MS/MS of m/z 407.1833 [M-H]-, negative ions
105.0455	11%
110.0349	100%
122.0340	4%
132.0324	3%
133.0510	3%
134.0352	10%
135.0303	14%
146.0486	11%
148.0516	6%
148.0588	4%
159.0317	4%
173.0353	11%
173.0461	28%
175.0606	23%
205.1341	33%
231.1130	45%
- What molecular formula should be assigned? C21H24N6O3
- Give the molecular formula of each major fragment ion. 231.1130 C13H15N2O2-; 205.1341 C12H17N2O-; 173.0461 C8H5N4O-
- Structure, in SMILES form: Cc1ccc(NC(=O)C(C)(C)C)cc1NC(=O)c1cnn(-c2ccc(=O)[nH]n2)c1C
- MS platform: Bruker timsTOF Pro 2
- CE: 60 eV
- Collision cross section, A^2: 213.0
